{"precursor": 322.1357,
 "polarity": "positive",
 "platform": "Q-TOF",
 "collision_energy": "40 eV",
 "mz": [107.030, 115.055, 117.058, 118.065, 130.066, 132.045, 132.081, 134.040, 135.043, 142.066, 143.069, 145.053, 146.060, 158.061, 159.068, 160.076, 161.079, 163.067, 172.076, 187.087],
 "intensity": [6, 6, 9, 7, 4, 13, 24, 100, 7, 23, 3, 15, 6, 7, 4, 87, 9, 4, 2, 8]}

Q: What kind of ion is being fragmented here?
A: [M+H]+
Q: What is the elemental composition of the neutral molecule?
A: C19H16FN3O
Q: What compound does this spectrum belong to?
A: 3-fluoro-4-({2-oxo-1,2-dihydrospiro[indole-3,3'-pyrrolidin]-1'-yl}methyl)benzonitrile
Q: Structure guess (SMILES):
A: N#Cc1ccc(CN2CCC3(C2)C(=O)Nc2ccccc23)c(F)c1
